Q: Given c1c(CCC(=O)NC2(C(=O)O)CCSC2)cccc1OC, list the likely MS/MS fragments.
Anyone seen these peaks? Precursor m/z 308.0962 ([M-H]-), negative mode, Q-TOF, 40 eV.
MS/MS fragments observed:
103.054  9.6% = C8H7-
133.066  6.9% = C9H9O-
146.037  18.3% = C9H6O2-
161.060  43.5% = C10H9O2-
162.068  8.1% = C10H10O2-
177.092  54.0%
178.086  7.5% = C10H12NO2-
218.118  100.0% = C13H16NO2-
Ion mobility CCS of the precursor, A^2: 171.8
